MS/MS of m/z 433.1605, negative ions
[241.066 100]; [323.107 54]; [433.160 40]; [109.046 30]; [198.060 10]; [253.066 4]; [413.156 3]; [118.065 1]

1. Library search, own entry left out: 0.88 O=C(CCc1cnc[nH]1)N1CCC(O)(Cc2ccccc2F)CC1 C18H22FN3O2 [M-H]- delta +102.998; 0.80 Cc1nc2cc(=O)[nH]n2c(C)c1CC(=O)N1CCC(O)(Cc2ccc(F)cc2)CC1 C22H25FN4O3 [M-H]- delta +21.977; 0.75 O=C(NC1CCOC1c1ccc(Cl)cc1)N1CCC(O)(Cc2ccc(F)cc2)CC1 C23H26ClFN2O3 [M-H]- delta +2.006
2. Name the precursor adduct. [M-H]-
3. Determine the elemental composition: C22H27FN2O4S
4. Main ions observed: 323.107 C15H19N2O4S-, 198.060 C9H12NO2S-, 109.046 C7H6F-
5. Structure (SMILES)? CC(C)NS(=O)(=O)c1cccc(C(=O)N2CCC(O)(Cc3ccccc3F)CC2)c1
6. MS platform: Bruker timsTOF Pro 2
7. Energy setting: stepped 20/40/60 eV
8. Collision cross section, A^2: 195.7
